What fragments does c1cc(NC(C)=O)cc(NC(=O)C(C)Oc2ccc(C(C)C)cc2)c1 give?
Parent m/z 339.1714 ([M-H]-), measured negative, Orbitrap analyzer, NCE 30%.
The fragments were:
#1 '135.081' '501'
#2 '150.055' '251'
#3 '161.071' '61'
#4 '203.082' '227'
#5 '225.139' '22'
#6 '267.149' '999'
#7 '339.171' '64'
